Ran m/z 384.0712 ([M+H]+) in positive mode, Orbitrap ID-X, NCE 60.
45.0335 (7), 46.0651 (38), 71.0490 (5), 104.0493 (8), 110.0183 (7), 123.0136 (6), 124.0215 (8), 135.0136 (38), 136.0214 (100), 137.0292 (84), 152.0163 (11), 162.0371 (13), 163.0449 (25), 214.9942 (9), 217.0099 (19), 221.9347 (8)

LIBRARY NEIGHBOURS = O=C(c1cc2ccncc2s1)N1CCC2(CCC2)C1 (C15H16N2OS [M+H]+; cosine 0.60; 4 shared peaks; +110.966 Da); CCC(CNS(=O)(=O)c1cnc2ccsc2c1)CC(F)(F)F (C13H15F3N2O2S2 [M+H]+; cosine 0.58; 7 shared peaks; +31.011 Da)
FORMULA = C12H21N3O5S3
FRAGMENTS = 137.0292 C7H7NS+, 136.0214 C7H6NS+, 46.0651 C2H8N+
RDBE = 4
CLASS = Thienothiazines
SMILES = CCNC1CN(CCCOC)S(=O)(=O)c2sc(S(N)(=O)=O)cc21
NAME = Brinzolamide
